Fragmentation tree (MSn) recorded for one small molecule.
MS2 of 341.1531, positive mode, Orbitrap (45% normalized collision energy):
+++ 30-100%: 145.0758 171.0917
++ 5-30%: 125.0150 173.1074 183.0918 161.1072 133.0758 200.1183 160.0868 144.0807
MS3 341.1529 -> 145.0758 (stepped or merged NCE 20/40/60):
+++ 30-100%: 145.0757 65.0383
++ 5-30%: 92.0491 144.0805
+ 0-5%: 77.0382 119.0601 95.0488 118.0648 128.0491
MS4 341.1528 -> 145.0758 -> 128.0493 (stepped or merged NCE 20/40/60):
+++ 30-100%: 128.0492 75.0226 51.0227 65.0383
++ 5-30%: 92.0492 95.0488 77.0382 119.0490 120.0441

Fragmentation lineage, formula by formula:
C19H22ClN4+ -(C10H13ClN2)-> C9H9N2+ -(H3N)-> C9H6N+
ADDUCT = [M+H]+
FORMULA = C19H21ClN4
SMILES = Clc1cccc(CN=C2Nc3ccccc3NC23CCNCC3)c1
NAME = Liproxstatin-1
